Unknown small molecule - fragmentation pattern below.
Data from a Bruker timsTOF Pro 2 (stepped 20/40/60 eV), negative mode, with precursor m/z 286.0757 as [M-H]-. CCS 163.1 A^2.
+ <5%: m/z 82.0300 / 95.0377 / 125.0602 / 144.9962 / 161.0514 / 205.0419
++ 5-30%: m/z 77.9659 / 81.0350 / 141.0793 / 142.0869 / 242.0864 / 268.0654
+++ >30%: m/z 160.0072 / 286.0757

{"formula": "C12H17NO5S", "smiles": "Cc1ccc(S(=O)(=O)NC2CCC(CC(=O)O)C2)o1"}
